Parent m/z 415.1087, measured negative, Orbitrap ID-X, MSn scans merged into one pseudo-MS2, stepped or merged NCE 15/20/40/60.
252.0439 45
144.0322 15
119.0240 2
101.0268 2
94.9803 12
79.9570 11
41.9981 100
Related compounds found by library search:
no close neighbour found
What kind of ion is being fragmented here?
[M-H]-
Determine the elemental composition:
C19H20N4O5S
Motif-indicating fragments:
41.9981 = cyanate
Propose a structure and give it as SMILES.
COc1ccccc1CNC(=O)c1nnc(-c2ccc(S(=O)(=O)N(C)C)cc2)o1
Assigned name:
5-[4-(DIMETHYLSULFAMOYL)PHENYL]-N-[(2-METHOXYPHENYL)METHYL]-1,3,4-OXADIAZOLE-2-CARBOXAMIDE
